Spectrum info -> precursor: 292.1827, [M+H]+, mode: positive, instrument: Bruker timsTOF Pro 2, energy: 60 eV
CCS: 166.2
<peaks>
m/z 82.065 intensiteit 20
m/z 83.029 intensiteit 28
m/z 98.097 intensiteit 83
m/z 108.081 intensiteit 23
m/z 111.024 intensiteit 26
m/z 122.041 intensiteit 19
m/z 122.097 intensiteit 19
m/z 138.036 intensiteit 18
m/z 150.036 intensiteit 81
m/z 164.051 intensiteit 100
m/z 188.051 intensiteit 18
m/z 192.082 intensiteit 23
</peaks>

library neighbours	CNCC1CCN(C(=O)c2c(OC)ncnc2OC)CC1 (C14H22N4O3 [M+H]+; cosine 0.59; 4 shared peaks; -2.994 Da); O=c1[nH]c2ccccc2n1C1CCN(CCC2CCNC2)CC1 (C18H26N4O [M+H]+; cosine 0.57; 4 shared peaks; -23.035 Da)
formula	C16H22FN3O
precursor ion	C16H23FN3O+
fragments	164.051 C9H7FNO+; 150.036 C8H5FNO+; 98.097 C6H12N+
smiles	CC(C)(N)CN1CCCC(c2nc3ccc(F)cc3o2)C1
